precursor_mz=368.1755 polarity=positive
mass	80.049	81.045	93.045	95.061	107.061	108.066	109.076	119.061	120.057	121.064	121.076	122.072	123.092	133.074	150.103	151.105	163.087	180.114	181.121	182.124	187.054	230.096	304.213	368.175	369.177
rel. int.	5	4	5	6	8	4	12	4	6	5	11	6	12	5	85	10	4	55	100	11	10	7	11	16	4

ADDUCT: [M+H]+
NEUTRAL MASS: 367.1678
FORMULA: C16H25N5O3S
GROUPS: sulfonamide, morpholine, imidazole, pyrazole
SMILES: CCn1cc(C2CN(S(=O)(=O)c3cn(CC(C)C)cn3)CCO2)cn1
INSTRUMENT: Bruker timsTOF Pro 2
COLLISION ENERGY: stepped 20/40/60 eV
CCS: 187.5
